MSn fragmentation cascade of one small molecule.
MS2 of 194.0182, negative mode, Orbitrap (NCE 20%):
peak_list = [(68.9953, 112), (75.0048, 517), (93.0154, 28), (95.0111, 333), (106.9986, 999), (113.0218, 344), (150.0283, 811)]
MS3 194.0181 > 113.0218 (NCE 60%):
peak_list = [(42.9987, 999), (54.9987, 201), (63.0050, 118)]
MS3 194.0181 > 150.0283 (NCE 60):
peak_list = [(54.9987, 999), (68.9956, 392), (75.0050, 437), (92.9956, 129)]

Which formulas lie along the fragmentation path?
C5H3F3N3O2- -(CO2)-> C4H3F3N3-
Adduct	[M-H]-
Formula	C5H4F3N3O2
Smiles	Cn1nnc(C(=O)O)c1C(F)(F)F
Name	1-methyl-5-(trifluoromethyl)-1H-1,2,3-triazole-4-carboxylic acid
